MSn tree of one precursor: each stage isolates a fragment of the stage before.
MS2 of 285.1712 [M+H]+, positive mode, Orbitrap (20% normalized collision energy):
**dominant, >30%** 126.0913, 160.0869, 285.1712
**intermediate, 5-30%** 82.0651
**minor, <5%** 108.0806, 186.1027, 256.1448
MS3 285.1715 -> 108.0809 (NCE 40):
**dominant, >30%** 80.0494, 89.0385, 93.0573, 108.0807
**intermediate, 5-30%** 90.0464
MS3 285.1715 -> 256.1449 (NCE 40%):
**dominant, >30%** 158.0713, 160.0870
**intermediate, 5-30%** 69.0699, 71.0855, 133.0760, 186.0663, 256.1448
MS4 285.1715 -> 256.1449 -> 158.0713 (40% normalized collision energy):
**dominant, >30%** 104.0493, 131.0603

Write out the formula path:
C16H21N4O+ -(C9H11N3O)-> C7H10N+
C16H21N4O+ -(CH3N)-> C15H18N3O+ -(C6H10O)-> C9H8N3+
Write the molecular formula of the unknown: C16H20N4O
Suggested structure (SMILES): O=C(CCC1CCNC1)Nc1ccc(-n2cccn2)cc1
